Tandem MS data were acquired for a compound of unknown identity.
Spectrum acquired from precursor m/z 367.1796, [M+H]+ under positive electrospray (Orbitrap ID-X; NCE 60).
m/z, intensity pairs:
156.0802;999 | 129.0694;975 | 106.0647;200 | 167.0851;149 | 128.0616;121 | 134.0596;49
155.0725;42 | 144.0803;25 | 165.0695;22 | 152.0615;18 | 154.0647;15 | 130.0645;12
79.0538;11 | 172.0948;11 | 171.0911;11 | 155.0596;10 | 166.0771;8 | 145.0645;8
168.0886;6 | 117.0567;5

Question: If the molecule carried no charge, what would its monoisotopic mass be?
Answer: 366.1732
Question: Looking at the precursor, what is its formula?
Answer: C25H23N2O+
Question: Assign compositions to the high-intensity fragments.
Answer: 156.0802 C11H10N+, 129.0694 C10H9+, 106.0647 C7H8N+
Question: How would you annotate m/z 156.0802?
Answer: C11H10N+
Question: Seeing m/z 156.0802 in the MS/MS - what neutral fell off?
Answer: C14H13NO
Question: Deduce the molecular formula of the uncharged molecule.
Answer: C25H22N2O
Question: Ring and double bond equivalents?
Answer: 16
Question: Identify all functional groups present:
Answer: amide; benzene ring; indole
Question: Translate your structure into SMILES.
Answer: O=C(C(c1ccccc1)c1ccccc1)N1CCc2[nH]c3ccccc3c2C1
